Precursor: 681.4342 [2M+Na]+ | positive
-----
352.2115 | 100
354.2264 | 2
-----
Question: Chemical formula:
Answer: C18H27N5O
Question: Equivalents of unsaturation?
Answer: 8
Question: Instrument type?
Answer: Bruker timsTOF Pro 2
Question: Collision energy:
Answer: 40 eV
Question: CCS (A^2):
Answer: 266.5
